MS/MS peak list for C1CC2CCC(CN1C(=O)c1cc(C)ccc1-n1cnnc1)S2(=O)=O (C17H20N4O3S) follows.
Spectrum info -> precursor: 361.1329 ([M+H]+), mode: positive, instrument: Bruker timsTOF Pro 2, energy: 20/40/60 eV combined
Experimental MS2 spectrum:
+++ [>30%]: 361.135 [C17H21N4O3S+] / 186.067 [C10H8N3O+] / 159.056
++ [5-30%]: 104.050 [C7H6N+] / 144.045 [C9H6NO+]
+ [<5%]: 131.061 / 176.074 [C7H14NO2S+] / 77.039 [C6H5+] / 130.066 [C9H8N+] / 116.050 [C8H6N+]
Ion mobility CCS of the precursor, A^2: 180.5
